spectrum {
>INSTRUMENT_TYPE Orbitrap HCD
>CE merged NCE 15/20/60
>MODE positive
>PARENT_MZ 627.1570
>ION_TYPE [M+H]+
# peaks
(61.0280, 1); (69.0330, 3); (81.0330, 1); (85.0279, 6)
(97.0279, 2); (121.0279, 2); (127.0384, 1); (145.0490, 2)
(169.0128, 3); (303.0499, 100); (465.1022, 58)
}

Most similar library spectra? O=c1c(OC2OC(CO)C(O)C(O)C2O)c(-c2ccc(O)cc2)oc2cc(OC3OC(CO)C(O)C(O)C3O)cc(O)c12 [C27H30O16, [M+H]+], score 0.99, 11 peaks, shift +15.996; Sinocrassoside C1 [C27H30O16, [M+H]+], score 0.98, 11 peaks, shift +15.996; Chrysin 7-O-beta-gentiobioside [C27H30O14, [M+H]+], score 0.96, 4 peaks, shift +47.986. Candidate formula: C27H30O17. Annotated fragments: 465.1022 C21H21O12+, 303.0499 C15H11O7+, 85.0279 C4H5O2+, 69.0330 C4H5O+. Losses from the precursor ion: C6H10O5 (an anhydrohexose) to 465.1022. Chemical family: Flavonoids. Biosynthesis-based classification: Shikimates and Phenylpropanoids / Flavonoids. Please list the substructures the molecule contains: phenol, alcohol, glycoside, benzene ring. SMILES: O=c1c(OC2OC(CO)C(O)C(O)C2O)c(-c2ccc(O)cc2)oc2c(OC3OC(CO)C(O)C(O)C3O)c(O)cc(O)c12. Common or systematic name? Linocinamarin. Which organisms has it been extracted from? Rhodiola rosea.
